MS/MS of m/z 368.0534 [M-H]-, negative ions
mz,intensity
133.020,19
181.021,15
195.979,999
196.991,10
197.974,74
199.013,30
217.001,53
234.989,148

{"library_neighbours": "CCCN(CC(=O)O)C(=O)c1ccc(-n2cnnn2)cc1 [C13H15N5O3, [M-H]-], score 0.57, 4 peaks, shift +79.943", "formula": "C15H11ClF3N5O", "smiles": "O=c1c(Cl)cc(C(F)(F)F)cn1Cc1nnnn1Cc1ccccc1", "instrument": "Bruker timsTOF Pro 2", "collision_energy": "stepped 20/40/60 eV", "ccs": "180.9"}
